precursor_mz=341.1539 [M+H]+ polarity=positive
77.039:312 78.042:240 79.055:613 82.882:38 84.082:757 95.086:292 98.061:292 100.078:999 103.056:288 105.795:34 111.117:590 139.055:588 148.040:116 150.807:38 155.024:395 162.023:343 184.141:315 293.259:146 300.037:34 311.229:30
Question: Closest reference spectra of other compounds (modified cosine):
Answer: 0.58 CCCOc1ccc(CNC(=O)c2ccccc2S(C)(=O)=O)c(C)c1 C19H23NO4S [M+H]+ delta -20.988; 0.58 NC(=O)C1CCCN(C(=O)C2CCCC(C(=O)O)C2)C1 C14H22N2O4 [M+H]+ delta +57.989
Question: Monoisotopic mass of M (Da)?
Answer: 340.1457
Question: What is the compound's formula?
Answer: C16H24N2O4S
Question: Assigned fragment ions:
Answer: 162.023 C5H8NO3S+, 100.078 C5H10NO+, 79.055 C6H7+
Question: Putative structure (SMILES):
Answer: CC(C)OCc1cccc(CNC(=O)N2CCS(=O)(=O)CC2)c1
Question: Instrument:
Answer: Bruker timsTOF Pro 2
Question: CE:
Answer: 60 eV
